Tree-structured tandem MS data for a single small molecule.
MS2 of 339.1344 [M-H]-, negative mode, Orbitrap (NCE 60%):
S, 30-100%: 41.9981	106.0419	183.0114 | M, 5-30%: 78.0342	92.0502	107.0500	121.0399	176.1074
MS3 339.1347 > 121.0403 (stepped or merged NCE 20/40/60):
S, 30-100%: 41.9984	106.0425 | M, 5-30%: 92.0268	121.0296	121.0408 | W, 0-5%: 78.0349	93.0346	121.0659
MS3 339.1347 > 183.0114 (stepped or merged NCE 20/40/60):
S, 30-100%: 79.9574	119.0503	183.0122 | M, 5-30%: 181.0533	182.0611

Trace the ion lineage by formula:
C19H19N2O4- -(C13H14O3)-> C6H5N2O-
formula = C19H20N2O4
smiles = COc1cccc(CC2CCCN2C(=O)c2cncc(C(=O)O)c2)c1
